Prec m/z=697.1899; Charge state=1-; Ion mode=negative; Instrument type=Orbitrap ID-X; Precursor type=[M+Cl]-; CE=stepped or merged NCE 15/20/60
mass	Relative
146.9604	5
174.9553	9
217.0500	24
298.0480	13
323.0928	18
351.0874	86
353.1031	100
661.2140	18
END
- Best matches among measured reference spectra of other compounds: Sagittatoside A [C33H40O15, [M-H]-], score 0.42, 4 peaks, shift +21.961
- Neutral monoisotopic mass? 662.2211
- Which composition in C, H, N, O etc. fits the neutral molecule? C32H38O15
- Molecular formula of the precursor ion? C32H38ClO15-
- Assign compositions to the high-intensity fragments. 661.2140 C32H37O15-, 353.1031 C20H17O6-, 351.0874 C20H15O6-
- NP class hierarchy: Shikimates and Phenylpropanoids > Flavonoids
- Best-matching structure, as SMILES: OC1C(C)OC(Oc2c(-c3ccc(O)cc3)oc3c(CC=C(C)C)c(OC4OC(CO)C(O)C(O)C4O)cc(O)c3c2=O)C(O)C1O
- Name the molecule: Epimedoside A
- Which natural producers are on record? Epimedium diphyllum, Vancouveria hexandra, Epimedium sagittatum and 6 more
